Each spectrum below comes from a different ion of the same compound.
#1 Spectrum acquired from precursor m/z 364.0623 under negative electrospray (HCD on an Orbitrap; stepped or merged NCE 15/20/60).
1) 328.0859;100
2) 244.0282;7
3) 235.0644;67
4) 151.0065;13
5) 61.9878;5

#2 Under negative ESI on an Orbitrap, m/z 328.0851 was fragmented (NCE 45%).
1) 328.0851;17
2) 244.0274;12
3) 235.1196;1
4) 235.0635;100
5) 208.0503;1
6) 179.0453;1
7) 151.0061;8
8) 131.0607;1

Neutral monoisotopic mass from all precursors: 329.0929 from 364.0623 as [M+Cl]-; 329.0924 from 328.0851 as [M-H]-.
Question: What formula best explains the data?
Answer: C17H16ClN3O2
Question: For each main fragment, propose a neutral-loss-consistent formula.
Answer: from the [M-H]- precursor, 244.0274 C12H7ClN3O-
Question: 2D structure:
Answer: c1(-c2nc3ncccc3o2)ccc(NC(=O)CCCC)cc1Cl
